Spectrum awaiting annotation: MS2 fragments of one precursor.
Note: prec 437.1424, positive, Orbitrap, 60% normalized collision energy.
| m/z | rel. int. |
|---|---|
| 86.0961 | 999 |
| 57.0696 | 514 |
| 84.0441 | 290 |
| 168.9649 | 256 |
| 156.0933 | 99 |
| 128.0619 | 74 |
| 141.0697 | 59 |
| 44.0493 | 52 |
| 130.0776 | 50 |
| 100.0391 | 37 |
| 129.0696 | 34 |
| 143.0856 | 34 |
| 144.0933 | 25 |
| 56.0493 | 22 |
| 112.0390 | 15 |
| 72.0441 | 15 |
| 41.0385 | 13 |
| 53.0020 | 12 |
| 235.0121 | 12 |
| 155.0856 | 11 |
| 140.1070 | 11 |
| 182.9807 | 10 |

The [M+H]+ assignment implies a neutral mass of 437.1424 - 1.0073 = 436.1351 Da.
The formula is C21H29BrN2O3 (-2.4 ppm, RDBE 8).
Given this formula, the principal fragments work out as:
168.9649 C7H6Br+, loss of C14H24N2O3
156.0933 C12H12+, loss of C9H18BrN2O3
86.0961 C5H12N+, loss of C16H18BrNO3
84.0441 C4H6NO+, loss of C17H24BrNO2
57.0696 C4H9+, loss of C17H21BrN2O3; butyl cation
Fragment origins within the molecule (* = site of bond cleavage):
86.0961 *CN(*)CC(C)C
84.0441 *C1CC(=O)N(*)C1
57.0696 *CC(C)C
Spectrum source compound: CC(C)CN1CC(C(=O)NCC2(c3ccc(Br)cc3)CCOCC2)CC1=O, C21H29BrN2O3.
